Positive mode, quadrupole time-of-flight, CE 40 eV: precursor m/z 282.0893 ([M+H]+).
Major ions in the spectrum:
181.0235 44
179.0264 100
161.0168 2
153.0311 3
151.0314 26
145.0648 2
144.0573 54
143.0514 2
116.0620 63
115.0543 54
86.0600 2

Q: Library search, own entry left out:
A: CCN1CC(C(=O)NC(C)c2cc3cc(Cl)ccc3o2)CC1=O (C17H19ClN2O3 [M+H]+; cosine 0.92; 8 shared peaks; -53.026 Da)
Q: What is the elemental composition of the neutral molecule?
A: C14H16ClNO3
Q: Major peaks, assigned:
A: 179.0264 C10H8ClO+, 151.0314 C9H8Cl+, 116.0620 C9H8+, 115.0543 C9H7+
Q: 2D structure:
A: c1cc2oc(C(C)NC(=O)C(C)(C)O)cc2cc1Cl
